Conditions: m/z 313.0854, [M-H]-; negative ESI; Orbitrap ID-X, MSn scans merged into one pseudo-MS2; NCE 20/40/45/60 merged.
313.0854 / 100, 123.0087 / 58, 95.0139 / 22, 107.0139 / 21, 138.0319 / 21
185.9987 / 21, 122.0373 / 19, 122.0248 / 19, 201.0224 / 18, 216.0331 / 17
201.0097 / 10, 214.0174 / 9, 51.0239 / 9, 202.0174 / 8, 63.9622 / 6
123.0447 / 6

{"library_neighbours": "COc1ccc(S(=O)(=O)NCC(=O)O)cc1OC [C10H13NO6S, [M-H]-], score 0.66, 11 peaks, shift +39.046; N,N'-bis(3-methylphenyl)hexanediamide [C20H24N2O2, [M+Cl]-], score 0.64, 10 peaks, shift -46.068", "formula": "C13H18N2O5S", "fragments": "216.0331 C8H10NO4S-, 214.0174 C8H8NO4S-, 202.0174 C7H8NO4S-, 201.0224 C8H9O4S-, 201.0097 C7H7NO4S-, 185.9987 C7H6O4S-, 122.0373 C7H6O2-, 63.9622 O2S-", "smiles": "COc1ccc(S(=O)(=O)NCC(=O)NC2CC2)cc1OC"}
